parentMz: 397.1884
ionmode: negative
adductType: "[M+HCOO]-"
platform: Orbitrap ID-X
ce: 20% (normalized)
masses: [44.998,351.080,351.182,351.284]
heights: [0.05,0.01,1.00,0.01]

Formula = C20H24N4O2
Fragments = 351.182 C20H23N4O2-
Smiles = O=C(NC1CCCN(C(=O)c2ccccc2)C1)c1n[nH]c2c1CCCC2
